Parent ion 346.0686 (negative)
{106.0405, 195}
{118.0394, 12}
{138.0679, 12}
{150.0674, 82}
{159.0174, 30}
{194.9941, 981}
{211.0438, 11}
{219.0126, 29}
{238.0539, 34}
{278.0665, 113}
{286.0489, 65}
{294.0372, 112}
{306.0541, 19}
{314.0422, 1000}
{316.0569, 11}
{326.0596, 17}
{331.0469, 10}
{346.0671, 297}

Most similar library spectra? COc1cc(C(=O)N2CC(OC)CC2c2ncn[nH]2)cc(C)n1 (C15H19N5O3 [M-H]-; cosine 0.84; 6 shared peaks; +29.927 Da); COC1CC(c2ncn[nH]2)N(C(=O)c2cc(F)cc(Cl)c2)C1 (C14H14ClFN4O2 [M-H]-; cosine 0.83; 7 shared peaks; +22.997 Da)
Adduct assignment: [M-H]-
Formula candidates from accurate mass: C13H13ClF3N5O (-0.6 ppm), C8H10F5N7O3 (-1.9 ppm), C14H18ClNO7 (-3.8 ppm), C9H22N3O5PS2 (+5.8 ppm), C11H9N9O5 (+9.3 ppm); 99 CHNOPSFCl formulas within 10 ppm
Provide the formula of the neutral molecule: C13H13ClF3N5O
Key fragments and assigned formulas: 314.0422 C12H8ClF3N5-, 286.0489 C13H9ClN5O-, 278.0665 C12H7F3N5-, 194.9941 C6H3ClF3N2-, 159.0174 C6H2F3N2-, 150.0674 C7H8N3O-, 106.0405 C5H4N3-
Give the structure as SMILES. [nH]1ncnc1C1CC(OC)CN1c1ncc(C(F)(F)F)cc1Cl
Instrument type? Bruker timsTOF Pro 2
Energy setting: 20 eV
CCS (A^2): 195.7
